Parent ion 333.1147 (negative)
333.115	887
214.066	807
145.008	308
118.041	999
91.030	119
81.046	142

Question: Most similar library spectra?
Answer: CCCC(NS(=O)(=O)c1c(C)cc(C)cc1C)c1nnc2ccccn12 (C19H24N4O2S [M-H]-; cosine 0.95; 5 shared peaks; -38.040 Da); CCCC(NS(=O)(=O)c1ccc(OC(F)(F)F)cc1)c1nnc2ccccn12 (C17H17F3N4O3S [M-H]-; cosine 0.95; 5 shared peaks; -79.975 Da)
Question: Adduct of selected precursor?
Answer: [M-H]-
Question: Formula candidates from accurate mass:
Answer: C14H18N6O2S (+2.3 ppm), C13H23ClN4O2S (-3.1 ppm), C21H19ClN2 (-5.1 ppm); 75 CHNOPSFCl formulas within 10 ppm
Question: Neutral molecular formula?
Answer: C14H18N6O2S
Question: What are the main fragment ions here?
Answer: 214.066 C8H12N3O2S-, 145.008 C4H5N2O2S-, 118.041 C6H4N3-, 81.046 C4H5N2-
Question: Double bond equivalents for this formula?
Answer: 9
Question: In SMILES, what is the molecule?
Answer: CC(C)C(NS(=O)(=O)c1cnn(C)c1)c1nnc2ccccn12
Question: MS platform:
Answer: Bruker timsTOF Pro 2
Question: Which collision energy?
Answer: 20/40/60 eV combined
Question: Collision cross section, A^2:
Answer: 171.8
